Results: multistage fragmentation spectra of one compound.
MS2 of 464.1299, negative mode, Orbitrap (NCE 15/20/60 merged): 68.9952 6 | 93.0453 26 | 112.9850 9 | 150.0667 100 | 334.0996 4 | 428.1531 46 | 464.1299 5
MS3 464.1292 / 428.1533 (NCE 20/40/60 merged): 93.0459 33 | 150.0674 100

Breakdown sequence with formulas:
C24H20ClFN5O2-, minus ClH gives C24H19FN5O2-
adduct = [M+Cl]-
formula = C24H20FN5O2
smiles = O=C(Cc1cn(-c2ccccc2)nc1-c1ccc(F)cc1)NCC(=O)Nc1cccnc1
